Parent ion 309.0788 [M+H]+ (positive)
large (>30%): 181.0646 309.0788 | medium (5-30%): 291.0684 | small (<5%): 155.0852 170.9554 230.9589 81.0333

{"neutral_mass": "308.0716", "formula": "C18H13ClN2O", "smiles": "O=C(Nc1ccc(Cl)cn1)c1ccc2c3c(cccc13)CC2", "instrument": "Orbitrap ID-X", "collision_energy": "NCE 20"}
